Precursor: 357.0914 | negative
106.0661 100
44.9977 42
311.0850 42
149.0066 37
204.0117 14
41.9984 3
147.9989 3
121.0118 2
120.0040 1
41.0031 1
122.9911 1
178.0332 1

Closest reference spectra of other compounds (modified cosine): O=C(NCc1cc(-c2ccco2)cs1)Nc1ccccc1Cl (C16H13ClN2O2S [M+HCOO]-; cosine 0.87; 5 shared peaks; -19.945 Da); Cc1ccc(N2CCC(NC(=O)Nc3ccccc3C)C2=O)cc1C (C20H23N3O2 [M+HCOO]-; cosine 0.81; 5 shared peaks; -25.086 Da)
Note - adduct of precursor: [M+HCOO]-
Formula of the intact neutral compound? C17H16N2O2S
Formula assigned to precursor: C18H17N2O4S-
Give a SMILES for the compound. c1ccc(NC(=O)NCc2cc(-c3ccoc3)cs2)c(C)c1
Instrument: Orbitrap ID-X, MSn scans merged into one pseudo-MS2
CE: merged NCE 15/20/40/60
